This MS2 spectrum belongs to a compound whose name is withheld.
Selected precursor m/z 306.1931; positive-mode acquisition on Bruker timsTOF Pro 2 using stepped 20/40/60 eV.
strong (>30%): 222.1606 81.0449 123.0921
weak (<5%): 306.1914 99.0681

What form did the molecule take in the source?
[M+H]+
Molecular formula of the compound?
C15H23N5O2
Output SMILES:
Cc1noc(C2C(C)OCCN2Cc2ccn(C(C)C)n2)n1
